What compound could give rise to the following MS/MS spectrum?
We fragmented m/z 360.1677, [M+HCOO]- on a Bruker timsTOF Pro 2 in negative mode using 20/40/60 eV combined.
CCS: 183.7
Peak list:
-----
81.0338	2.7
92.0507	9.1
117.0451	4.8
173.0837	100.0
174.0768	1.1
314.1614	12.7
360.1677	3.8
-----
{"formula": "C16H21N5O2", "groups": "alcohol, urea, benzene ring", "name": "1-(4-hydroxycyclohexyl)-3-[(4-phenyl-4H-1,2,4-triazol-3-yl)methyl]urea", "smiles": "O=C(NCc1nncn1-c1ccccc1)NC1CCC(O)CC1"}
